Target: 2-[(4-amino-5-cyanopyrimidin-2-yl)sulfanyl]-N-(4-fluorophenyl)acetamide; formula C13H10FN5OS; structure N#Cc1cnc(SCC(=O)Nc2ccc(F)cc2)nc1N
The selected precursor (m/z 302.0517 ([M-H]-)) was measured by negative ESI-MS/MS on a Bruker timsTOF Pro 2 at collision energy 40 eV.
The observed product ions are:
65.016,4 92.025,84[C4H2N3-] 117.021,6[C5HN4-] 119.036,4[C5H3N4-] 132.044,5[C8H6NO-] 135.037,100 151.008,12[C5H3N4S-] 165.024,10[C6H5N4S-] 228.070,31
CCS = 162.6
